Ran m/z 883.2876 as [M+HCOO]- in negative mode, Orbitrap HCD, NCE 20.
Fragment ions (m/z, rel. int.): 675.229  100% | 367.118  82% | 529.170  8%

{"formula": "C39H50O20", "smiles": "COc1ccc(-c2oc3c(CC=C(C)C)c(OC4OC(CO)C(O)C(O)C4O)cc(O)c3c(=O)c2OC2OC(C)C(O)C(OC3OC(CO)C(O)C(O)C3O)C2O)cc1", "name": "Epimedin A1"}
